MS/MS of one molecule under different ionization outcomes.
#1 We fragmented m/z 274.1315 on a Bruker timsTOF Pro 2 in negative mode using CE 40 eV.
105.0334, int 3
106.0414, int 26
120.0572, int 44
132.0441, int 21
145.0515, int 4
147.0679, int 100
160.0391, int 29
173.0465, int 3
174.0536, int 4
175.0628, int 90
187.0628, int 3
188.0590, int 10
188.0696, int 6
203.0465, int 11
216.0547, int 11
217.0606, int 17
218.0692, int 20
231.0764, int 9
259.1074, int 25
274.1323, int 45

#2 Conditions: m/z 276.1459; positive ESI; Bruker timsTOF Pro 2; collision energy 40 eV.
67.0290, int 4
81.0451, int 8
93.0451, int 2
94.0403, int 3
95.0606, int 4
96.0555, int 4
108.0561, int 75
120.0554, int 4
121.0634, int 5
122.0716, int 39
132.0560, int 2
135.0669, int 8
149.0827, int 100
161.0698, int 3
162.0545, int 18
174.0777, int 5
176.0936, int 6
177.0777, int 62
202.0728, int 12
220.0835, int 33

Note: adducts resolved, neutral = 275.1388 from 274.1315 as [M-H]-, 275.1386 from 276.1459 as [M+H]+.
From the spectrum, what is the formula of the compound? C13H17N5O2
Annotate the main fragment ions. from the [M-H]- precursor, 259.1074 C12H13N5O2-, 218.0692 C9H8N5O2-, 217.0606 C9H7N5O2-, 216.0547 C9H6N5O2-, 203.0465 C8H5N5O2-
Which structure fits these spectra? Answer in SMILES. Cc1cn2c(nc3c2c(=O)n(CC(C)C)c(=O)n3C)[nH]1
